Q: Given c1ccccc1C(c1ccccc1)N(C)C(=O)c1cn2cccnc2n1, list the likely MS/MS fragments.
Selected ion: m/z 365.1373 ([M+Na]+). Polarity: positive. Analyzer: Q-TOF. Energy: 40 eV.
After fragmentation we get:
[[167.086, 100.0];[141.030, 22.0];[197.043, 17.0];[165.070, 11.0];[152.062, 7.9];[365.136, 5.0];[199.060, 4.1];[197.048, 3.9]]
